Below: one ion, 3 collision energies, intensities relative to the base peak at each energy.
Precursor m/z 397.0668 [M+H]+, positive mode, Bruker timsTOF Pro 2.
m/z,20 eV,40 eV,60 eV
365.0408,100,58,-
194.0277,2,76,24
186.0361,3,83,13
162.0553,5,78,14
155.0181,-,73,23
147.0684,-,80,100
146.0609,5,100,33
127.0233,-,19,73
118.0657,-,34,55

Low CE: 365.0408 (C16H11F2N2O4S+) most intense. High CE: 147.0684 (C9H9NO+) most intense.
Major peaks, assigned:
365.0408 C16H11F2N2O4S+, 186.0361 C8H6F2NO2+, 147.0684 C9H9NO+
What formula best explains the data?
C17H14F2N2O5S
Please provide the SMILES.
COC(=O)c1cc(NS(=O)(=O)c2ccc3c(c2)CCC(=O)N3)c(F)cc1F
